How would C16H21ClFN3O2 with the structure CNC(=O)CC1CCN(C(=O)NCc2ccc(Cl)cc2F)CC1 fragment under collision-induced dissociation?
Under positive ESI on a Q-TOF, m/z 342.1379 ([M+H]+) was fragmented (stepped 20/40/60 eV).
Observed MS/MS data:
82.065 35 C5H8N+
83.086 15 C6H11+
126.092 86 C7H12NO+
140.108 27 C8H14NO+
143.006 14 C7H5ClF+
152.071 8 C8H10NO2+
183.114 100 C9H15N2O2+
342.138 15 C16H22ClFN3O2+
